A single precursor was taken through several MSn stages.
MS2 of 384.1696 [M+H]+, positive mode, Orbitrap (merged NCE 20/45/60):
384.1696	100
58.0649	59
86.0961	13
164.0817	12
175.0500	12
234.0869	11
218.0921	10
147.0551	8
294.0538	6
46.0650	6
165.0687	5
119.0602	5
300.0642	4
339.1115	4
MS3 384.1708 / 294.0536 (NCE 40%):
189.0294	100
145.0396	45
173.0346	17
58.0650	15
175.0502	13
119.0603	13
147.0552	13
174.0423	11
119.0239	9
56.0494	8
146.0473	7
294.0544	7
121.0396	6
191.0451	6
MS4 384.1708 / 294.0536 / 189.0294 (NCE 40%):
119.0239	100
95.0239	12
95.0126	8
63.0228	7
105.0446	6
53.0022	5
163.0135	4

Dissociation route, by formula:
C16H26N5O4S+, minus C4H14N2 gives C12H12N3O4S+
{"formula": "C16H25N5O4S", "smiles": "Cc1oc(-c2[nH]ncc2C(=O)N(C)C)cc1S(=O)(=O)NCCCN(C)C", "name": "5-(4-{[3-(DIMETHYLAMINO)PROPYL]SULFAMOYL}-5-METHYLFURAN-2-YL)-N,N-DIMETHYL-1H-PYRAZOLE-4-CARBOXAMIDE"}
